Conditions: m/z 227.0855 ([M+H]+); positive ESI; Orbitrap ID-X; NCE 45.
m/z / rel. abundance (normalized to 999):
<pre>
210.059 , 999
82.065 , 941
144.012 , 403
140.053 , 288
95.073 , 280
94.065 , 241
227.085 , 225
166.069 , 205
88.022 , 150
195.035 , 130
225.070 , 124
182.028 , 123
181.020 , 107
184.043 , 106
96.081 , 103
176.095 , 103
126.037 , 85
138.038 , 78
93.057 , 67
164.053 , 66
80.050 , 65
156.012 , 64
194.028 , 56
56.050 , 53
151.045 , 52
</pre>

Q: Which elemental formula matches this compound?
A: C10H14N2O2S
Q: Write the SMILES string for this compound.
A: Cc1nc(C2CCNCC2)sc1C(=O)O
